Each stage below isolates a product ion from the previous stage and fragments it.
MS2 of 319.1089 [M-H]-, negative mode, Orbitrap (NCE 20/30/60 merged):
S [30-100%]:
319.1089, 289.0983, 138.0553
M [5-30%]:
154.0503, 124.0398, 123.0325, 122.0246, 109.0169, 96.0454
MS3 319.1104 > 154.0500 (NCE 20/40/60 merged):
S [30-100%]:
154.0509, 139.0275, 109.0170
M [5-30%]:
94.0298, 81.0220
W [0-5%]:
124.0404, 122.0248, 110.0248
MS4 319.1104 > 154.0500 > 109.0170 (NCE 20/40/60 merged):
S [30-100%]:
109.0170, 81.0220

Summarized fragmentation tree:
C16H16FN2O4- -(C9H8FNO)-> C7H8NO3- -(C2H5O)-> C5H3NO2-
Question: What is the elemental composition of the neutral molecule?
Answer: C16H17FN2O4
Question: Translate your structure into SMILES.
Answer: OCc1cc(=O)c(OC)cn1CC(=O)NCc1ccc(F)cc1
